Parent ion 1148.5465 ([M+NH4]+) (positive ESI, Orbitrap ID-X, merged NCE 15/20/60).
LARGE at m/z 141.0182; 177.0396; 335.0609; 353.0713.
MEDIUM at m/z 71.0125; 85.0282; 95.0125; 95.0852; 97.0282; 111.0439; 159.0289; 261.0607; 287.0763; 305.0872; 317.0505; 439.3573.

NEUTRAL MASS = 1130.5145
FRAGMENTS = 439.3573 C30H47O2+; 305.0872 C12H17O9+; 287.0763 C12H15O8+; 261.0607 C10H13O8+; 111.0439 C6H7O2+; 97.0282 C5H5O2+; 95.0125 C5H3O2+; 85.0282 C4H5O2+
FORMULA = C54H82O25
CLASS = Lipids and lipid-like molecules > Prenol lipids > Terpene glycosides
SMILES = CC1OC(OC2C(OC3C(OC4C(OC5CCC6(C)C(CCC7(C)C6CC=C6C8CC(C)(C(=O)O)CCC8(C)CCC67C)C5(C)C)OC(C(=O)O)C(O)C4O)OC(C(=O)O)C(O)C3O)OC(C(=O)O)C(O)C2O)C(O)C(O)C1O
